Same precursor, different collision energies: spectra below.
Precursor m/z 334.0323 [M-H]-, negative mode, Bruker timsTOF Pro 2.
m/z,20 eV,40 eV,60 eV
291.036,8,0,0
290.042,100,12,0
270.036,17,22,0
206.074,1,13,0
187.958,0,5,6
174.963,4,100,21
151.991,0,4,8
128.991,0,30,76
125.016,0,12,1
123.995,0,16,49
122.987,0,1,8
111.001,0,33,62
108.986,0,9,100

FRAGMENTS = 290.042 C12H14ClFNO2S-, 270.036 C12H13ClNO2S-, 174.963 C6H4ClO2S-, 128.991 C6H3ClF-, 111.001 C6H4Cl-
FORMULA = C13H15ClFNO4S
SMILES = CC1C(C(=O)O)CCCN1S(=O)(=O)c1ccc(Cl)cc1F
